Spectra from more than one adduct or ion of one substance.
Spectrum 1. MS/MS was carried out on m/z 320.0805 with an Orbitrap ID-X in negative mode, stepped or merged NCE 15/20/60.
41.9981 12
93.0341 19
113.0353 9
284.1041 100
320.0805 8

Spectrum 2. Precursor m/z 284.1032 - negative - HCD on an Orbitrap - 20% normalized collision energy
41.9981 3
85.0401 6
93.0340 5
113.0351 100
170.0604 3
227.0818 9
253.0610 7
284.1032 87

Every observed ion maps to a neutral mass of 285.1111 from 320.0805 as [M+Cl]-, 285.1105 from 284.1032 as [M-H]-.
{"formula": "C15H15N3O3", "fragments": "from the [M+Cl]- precursor, 284.1041 C15H14N3O3-, 113.0353 C4H5N2O2-, 93.0341 C6H5O-, 41.9981 CNO-", "smiles": "CNC(=O)CNC(=O)c1ccnc(Oc2ccccc2)c1"}
